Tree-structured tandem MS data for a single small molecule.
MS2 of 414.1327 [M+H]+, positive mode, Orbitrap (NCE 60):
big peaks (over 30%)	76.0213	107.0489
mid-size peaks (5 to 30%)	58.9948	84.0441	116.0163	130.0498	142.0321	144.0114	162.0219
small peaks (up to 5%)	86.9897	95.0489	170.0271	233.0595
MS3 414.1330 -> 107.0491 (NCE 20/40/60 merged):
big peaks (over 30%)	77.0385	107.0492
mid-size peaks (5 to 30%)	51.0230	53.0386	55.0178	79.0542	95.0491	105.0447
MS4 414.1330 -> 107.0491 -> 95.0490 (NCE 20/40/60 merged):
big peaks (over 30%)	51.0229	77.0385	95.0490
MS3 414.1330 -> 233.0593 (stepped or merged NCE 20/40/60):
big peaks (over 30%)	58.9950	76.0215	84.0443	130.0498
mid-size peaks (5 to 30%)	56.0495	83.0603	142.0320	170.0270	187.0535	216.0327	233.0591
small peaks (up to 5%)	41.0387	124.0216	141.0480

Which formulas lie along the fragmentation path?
C17H24N3O7S+ -(C10H17N3O6S)-> C7H7O+ -(C)-> C6H7O+
C17H24N3O7S+ -(C9H11NO3)-> C8H13N2O4S+
Q: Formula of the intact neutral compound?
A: C17H23N3O7S
Q: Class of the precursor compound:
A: Carboxylic acids and derivatives
Q: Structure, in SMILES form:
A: C(SCC(NC(=O)CCC(N)C(=O)O)C(=O)NCC(=O)O)c1ccc(O)cc1
Q: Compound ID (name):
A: S-(4-Hydroxybenzyl)glutathione
Q: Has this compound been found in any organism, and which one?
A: Gastrodia elata
